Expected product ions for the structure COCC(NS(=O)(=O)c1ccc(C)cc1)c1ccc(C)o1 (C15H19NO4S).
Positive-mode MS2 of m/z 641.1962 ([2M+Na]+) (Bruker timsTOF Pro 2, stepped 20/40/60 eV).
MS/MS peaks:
	109.065, 3 = C7H9O+
	139.076, 15 = C8H11O2+
	194.025, 21 = C7H9NNaO2S+
	332.093, 100 = C15H19NNaO4S+
